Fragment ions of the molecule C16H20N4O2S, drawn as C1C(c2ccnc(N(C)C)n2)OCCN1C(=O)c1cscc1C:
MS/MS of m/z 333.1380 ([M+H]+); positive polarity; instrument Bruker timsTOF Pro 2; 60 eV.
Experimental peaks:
mz:97.011 ab:262 "C5H5S+"
mz:97.076 ab:33
mz:109.064 ab:21
mz:122.072 ab:67 "C6H8N3+"
mz:124.087 ab:75 "C6H10N3+"
mz:125.006 ab:1000 "C6H5OS+"
mz:138.103 ab:31 "C7H12N3+"
mz:148.088 ab:23 "C8H10N3+"
mz:152.082 ab:42 "C7H10N3O+"
mz:166.098 ab:88 "C8H12N3O+"
mz:168.048 ab:40 "C8H10NOS+"
Collision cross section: 179.5
